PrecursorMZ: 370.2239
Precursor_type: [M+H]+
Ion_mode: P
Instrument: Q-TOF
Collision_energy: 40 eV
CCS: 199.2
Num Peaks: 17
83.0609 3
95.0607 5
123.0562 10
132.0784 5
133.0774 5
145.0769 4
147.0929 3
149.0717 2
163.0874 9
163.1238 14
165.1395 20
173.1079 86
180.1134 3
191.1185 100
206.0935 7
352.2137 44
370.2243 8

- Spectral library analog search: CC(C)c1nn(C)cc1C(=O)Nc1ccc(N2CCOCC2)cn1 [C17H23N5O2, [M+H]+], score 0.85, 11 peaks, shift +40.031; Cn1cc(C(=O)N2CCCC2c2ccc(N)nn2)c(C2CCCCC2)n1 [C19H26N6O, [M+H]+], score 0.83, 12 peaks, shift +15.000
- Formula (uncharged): C20H27N5O2
- Structural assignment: Cn1cc(C(=O)Nc2ccc(N3CCOCC3)cn2)c(C2CCCCC2)n1
